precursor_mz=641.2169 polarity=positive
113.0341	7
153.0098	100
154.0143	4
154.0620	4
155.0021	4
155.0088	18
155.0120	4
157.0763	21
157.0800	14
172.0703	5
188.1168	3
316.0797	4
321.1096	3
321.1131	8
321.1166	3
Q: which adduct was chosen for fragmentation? [2M+H]+
Which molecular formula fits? C15H17ClN4O2
What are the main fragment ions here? 153.0098 C8H6ClO+
Report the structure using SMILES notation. C1CCC(c2nc(=O)[nH][nH]2)CN1C(=O)c1ccc(C)cc1Cl
Instrument: Bruker timsTOF Pro 2
CE: 60 eV
Collision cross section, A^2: 241.0
